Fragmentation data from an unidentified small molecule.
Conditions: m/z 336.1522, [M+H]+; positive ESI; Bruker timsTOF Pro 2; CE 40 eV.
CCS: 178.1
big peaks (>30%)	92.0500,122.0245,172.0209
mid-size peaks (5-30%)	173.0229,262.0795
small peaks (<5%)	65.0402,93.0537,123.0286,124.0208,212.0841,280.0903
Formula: C17H19F2N3O2
Smiles: CC(C)(C)N(Cc1ccccn1)C(=O)c1ccc(OC(F)F)nc1
